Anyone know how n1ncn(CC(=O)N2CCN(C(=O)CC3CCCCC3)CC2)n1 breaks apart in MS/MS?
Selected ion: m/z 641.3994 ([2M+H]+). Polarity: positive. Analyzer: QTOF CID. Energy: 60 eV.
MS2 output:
  m/z (Th)   Relative        ion
================================
   85.0761         78    C4H9N2+
   87.0916          7
   97.1017         62     C7H13+
   99.0925         29   C5H11N2+
  112.0882         17
  125.0963         15
  127.0879         15  C6H11N2O+
  141.1131         75
  152.0815          8
  169.1091        100
  236.1753          8
Ion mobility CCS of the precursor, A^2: 243.2
